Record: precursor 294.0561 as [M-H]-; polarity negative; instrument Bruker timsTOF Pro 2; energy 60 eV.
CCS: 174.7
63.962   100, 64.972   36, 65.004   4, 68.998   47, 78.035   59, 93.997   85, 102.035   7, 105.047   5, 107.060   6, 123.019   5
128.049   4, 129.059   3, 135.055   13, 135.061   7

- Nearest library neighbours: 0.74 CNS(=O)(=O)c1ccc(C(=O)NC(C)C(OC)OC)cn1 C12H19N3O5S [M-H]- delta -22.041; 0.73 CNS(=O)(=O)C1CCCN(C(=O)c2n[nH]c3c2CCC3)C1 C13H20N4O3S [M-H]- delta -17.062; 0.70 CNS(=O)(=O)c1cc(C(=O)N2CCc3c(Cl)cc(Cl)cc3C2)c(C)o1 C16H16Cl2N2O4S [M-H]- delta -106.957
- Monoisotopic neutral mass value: 295.0627
- Which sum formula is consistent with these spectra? C12H13N3O4S
- Annotate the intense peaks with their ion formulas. 135.055 C7H7N2O-; 107.060 C6H7N2-; 105.047 C6H5N2-; 93.997 CH4NO2S-; 78.035 C5H4N-; 65.004 C4HO-; 63.962 O2S-
- Structure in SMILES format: CNS(=O)(=O)c1cc(C(=O)NCc2cccnc2)co1
